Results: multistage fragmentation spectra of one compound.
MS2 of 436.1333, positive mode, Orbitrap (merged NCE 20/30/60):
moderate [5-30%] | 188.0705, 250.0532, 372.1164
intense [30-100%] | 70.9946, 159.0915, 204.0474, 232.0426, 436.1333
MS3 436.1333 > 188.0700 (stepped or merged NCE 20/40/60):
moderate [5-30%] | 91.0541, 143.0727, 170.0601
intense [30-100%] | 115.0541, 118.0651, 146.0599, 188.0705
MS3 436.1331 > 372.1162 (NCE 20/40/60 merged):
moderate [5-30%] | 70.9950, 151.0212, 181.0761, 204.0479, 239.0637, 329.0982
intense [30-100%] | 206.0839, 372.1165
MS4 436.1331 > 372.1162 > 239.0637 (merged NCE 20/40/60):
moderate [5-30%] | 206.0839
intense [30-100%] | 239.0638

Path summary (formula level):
C23H22N3O4S+ -(CH4O3)-> C22H18N3OS+ -(C8H7NO)-> C14H11N2S+
Which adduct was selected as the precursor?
[M+H]+
What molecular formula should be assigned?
C23H21N3O4S
In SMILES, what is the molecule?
COc1cccc(-c2nc(CC(=O)NC(Cc3c[nH]c4ccccc34)C(=O)O)cs2)c1
